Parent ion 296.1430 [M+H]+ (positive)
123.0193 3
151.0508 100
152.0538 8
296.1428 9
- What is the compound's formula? C14H21N3O2S
- Deduced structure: CCSC1CCCC1NC(=O)c1cnn2c1OCCC2
- What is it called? N-[2-(ethylsulfanyl)cyclopentyl]-5H,6H,7H-pyrazolo[3,2-b][1,3]oxazine-3-carboxamide
- Instrument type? Bruker timsTOF Pro 2
- Energy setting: 20 eV
- CCS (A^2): 169.1
